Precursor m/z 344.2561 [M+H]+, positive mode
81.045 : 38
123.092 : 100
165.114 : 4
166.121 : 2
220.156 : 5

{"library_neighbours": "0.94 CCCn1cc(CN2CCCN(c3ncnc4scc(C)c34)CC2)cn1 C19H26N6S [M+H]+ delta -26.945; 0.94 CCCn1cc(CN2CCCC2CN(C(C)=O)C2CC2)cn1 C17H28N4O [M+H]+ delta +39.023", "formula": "C18H29N7", "fragments": "220.156 C11H18N5+, 165.114 C8H13N4+, 123.092 C7H11N2+, 81.045 C4H5N2+", "groups": "tertiary amine, pyrazole, pyrimidine", "smiles": "CCCn1cc(CN2CCCN(c3ccnc(N(C)C)n3)CC2)cn1", "instrument": "Bruker timsTOF Pro 2", "collision_energy": "40 eV", "ccs": "178.4"}
